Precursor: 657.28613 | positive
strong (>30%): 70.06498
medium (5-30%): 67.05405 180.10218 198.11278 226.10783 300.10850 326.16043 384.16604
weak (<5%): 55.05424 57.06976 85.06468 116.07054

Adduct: [M+H]+
Formula: C30H44N2O14
Diagnostic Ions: 70.06498 = pyrrolinium (proline/pyrrolidine immonium), 57.06976 = butyl cation
Name: amyloid P-IN-1
Smiles: O=C(OCOC(=O)C1CCCN1C(=O)CCCCC(=O)N1CCCC1C(=O)OCOC(=O)OC1CCOCC1)OC1CCOCC1
Instrument: Orbitrap ID-X, MSn scans merged into one pseudo-MS2
Collision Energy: stepped or merged NCE 20/30/40/60
